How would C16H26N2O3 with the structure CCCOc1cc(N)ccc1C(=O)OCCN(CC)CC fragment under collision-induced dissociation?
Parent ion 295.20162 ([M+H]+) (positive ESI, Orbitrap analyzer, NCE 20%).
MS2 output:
100.11175 100 C6H14N+
178.08620 47 C10H12NO2+
